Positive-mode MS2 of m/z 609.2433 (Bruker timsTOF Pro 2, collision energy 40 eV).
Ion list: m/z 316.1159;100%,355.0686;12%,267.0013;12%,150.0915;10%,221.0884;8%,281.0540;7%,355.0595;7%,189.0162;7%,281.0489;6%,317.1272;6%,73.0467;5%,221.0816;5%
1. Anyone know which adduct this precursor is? [2M+Na]+
2. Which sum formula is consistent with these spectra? C15H19NO5
3. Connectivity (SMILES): c1(C(=O)N(CCC(=O)O)CC(C)C)cccc2c1OCO2
